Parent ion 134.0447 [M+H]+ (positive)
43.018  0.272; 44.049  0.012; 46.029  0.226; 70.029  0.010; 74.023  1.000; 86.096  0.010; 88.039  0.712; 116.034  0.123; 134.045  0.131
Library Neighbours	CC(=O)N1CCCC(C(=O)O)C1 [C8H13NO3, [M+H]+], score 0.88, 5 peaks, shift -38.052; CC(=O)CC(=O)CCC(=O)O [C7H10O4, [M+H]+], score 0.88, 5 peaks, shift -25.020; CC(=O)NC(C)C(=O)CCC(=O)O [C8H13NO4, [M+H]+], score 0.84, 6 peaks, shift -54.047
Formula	C4H7NO4
Precursor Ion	C4H8NO4+
Np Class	Amino acids and Peptides > Small peptides > Aminoacids
Smiles	OC(=O)C(N)CC(=O)O
Instrument	Orbitrap ID-X
Collision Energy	merged NCE 15/20/60
